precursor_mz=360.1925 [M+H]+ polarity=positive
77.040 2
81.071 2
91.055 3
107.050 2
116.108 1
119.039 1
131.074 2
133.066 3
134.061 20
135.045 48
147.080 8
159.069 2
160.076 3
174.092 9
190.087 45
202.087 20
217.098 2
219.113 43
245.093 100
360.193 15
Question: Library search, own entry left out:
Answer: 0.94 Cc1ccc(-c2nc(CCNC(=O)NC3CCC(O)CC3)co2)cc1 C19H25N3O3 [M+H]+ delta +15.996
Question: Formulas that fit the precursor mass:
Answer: C20H21N7 (-1.7 ppm), C19H25N3O4 (+2.0 ppm), C15H32F2NO2PS (-2.0 ppm), C16H32ClF2NOS (-2.5 ppm); 48 CHNOPSFCl formulas within 10 ppm
Question: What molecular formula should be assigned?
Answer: C19H25N3O4
Question: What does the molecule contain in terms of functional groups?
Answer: alcohol; methoxy; urea; benzene ring
Question: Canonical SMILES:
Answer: COc1ccc(-c2nc(CCNC(=O)NC3CCC(O)CC3)co2)cc1
Question: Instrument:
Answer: Bruker timsTOF Pro 2
Question: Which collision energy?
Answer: stepped 20/40/60 eV
Question: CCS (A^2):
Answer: 192.4
